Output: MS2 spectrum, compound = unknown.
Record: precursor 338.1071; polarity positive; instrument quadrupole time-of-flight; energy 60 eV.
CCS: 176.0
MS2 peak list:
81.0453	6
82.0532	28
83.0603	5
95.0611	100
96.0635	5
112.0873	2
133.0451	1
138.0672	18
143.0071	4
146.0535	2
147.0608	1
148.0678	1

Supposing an [M+H]+ ion, M works out to 338.1071 - 1.0073 = 337.0998 Da.
Mass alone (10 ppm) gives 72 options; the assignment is C16H17ClFN3O2, error +1.5 ppm, RDBE 9.
MS2 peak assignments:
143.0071 C7H5ClF+, loss of C9H13N3O2
82.0532 C4H6N2+, loss of C12H12ClFNO2
81.0453 C4H5N2+, loss of C12H13ClFNO2
The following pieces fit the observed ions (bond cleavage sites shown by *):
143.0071 *C(*)c1ccc(Cl)c(F)c1
82.0532 *Cc1ncc[nH]1
81.0453 *Cc1ncc[nH]1
Pretty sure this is (2R,3R)-2-(4-chloro-3-fluorophenyl)-N-[2-(1H-imidazol-2-yl)ethyl]oxolane-3-carboxamide, C16H17ClFN3O2, SMILES O=C(NCCc1ncc[nH]1)C1CCOC1c1ccc(Cl)c(F)c1.
